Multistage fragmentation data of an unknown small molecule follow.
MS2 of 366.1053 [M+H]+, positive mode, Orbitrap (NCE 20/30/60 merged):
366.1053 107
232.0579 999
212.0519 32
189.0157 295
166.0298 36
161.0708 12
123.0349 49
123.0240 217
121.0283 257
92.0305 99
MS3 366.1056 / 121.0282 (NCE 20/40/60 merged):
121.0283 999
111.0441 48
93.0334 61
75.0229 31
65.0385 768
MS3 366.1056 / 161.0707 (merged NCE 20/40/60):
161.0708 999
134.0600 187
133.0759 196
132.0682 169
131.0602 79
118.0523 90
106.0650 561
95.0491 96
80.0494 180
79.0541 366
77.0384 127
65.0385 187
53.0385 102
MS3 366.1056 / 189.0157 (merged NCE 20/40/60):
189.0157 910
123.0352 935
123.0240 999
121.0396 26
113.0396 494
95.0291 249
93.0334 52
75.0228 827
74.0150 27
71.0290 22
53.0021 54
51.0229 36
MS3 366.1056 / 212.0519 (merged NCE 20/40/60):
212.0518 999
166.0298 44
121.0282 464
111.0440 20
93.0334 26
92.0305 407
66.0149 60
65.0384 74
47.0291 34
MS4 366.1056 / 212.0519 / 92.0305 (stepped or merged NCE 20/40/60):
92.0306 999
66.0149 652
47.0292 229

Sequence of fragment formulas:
C17H15F3N3O3+, minus C10H10F3N3O gives C7H5O2+
C17H15F3N3O3+, minus C8H6F3NO2 gives C9H9N2O+
C17H15F3N3O3+, minus C9H11N3O gives C8H4F3O2+
C17H15F3N3O3+, minus C7H7FN2O gives C10H8F2NO2+
Elemental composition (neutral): C17H14F3N3O3. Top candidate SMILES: O=C(NCCn1cc(-c2ccco2)cn1)c1ccccc1OC(F)(F)F.
